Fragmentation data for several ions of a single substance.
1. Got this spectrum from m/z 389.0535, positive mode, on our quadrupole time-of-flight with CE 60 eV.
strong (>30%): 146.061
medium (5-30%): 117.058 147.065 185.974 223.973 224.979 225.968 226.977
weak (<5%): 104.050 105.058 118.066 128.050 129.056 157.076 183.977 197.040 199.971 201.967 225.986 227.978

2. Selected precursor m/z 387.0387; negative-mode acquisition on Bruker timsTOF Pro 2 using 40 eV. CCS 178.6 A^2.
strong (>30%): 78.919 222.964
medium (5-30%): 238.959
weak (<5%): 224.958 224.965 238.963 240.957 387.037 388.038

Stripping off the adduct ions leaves 388.0462 from 389.0535 as [M+H]+, 388.0460 from 387.0387 as [M-H]-.
Formula	C15H21BrN2O3S
Fragments	from the [M+H]+ precursor, 224.979 C9H8BrNO+, 146.061 C9H8NO+, 117.058 C8H7N+
Smiles	CCC(CC)N(C)S(=O)(=O)c1cc2c(cc1Br)NC(=O)CC2
